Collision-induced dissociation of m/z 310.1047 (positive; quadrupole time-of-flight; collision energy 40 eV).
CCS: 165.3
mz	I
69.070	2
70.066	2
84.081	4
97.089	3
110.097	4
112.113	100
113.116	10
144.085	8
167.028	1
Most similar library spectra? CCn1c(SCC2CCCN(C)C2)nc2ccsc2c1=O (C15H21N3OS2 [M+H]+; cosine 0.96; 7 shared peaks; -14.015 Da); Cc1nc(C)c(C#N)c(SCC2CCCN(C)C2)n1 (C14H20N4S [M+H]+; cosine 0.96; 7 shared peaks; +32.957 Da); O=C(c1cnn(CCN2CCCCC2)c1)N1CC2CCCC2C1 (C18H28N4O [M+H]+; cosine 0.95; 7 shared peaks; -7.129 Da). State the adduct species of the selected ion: [M+H]+. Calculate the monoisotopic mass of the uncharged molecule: 309.0970. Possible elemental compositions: C14H19N3OS2 (+1.5 ppm), C19H13F2NO (+2.9 ppm), C13H24ClNOS2 (-4.4 ppm), C14H13F6N (+7.1 ppm); 49 CHNOPSFCl formulas within 10 ppm. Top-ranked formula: C14H19N3OS2. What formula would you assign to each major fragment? 144.085 C7H14NS+; 112.113 C7H14N+; 110.097 C7H12N+; 84.081 C5H10N+. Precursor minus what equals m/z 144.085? C7H6N2OS. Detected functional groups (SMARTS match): tertiary amine, thioether, piperidine, thiophene, pyrimidine. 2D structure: c1(=O)c2sccc2nc(SCC2CCCN(C)C2)n1C.
